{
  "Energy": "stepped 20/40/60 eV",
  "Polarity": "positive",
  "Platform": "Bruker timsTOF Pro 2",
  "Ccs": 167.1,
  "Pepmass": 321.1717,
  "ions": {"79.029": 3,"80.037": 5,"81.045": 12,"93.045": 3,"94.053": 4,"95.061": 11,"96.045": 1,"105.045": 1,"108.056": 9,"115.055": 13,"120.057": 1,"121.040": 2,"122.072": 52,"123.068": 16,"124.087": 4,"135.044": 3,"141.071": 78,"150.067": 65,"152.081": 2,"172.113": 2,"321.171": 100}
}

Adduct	[M+H]+
Neutral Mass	320.1637
Precursor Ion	C19H21N4O+
Formula	C19H20N4O
Groups	amide; aniline nitrogen; benzene ring
Smiles	CN(Cc1ccc2ccccc2c1)C(=O)CN(C)c1cnccn1
